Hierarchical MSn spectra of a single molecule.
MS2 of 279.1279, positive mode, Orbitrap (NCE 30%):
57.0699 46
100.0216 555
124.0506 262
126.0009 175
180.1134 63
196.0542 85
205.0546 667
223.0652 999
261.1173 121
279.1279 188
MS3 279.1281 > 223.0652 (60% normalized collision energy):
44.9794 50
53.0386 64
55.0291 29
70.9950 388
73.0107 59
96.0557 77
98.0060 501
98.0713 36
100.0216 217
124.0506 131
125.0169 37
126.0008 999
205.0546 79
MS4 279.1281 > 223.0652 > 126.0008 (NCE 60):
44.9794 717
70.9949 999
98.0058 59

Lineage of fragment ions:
C13H19N4OS+ -(C4H8)-> C9H11N4OS+ -(C4H7N3)-> C5H4NOS+
1. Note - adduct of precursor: [M+H]+
2. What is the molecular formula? C13H18N4OS
3. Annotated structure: CCC(C)n1nc(NC(=O)c2scnc2C)cc1C
